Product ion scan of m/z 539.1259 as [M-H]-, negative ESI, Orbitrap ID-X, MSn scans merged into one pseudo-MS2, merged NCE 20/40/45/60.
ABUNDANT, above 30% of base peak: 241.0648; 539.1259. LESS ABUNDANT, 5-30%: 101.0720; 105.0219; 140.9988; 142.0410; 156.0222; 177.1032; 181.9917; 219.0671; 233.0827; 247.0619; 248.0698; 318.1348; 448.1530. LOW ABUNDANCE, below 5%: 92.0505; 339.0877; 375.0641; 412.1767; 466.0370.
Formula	C25H25ClN6O4S
Class	Amino acids, peptides, and analogues
Smiles	COc1ccc(Cl)c(Nc2nc3ccccc3nc2NS(=O)(=O)c2cccc(NC(=O)C(C)(C)N)c2)c1
Name	Pilaralisib
